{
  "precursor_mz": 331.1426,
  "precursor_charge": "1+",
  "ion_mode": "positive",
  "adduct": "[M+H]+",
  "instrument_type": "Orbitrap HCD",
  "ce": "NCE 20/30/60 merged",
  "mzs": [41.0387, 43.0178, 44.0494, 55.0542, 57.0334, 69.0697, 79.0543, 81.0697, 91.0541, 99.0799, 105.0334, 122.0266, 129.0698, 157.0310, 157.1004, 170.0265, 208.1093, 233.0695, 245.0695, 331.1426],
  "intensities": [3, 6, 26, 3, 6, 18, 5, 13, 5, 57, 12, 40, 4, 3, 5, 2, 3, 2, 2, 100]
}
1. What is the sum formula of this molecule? C13H22N4O4S
2. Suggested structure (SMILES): N(C)(CC(=O)Nc1cnn(CC2CCOCC2)c1)S(C)(=O)=O
